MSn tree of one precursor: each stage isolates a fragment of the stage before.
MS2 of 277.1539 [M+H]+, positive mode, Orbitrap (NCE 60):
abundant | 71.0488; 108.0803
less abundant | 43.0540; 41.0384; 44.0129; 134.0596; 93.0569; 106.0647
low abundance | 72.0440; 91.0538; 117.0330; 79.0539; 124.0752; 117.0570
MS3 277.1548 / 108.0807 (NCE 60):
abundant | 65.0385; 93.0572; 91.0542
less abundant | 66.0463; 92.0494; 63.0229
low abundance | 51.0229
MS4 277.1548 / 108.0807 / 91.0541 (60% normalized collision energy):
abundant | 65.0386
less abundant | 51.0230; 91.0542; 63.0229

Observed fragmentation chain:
C15H21N2O3+, minus C8H11NO3 gives C7H10N+, minus H3N gives C7H7+
Question: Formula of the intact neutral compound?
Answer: C15H20N2O3
Question: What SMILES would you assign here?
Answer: CCNC(=O)c1ccc(C)c(NC(=O)C2CCCO2)c1
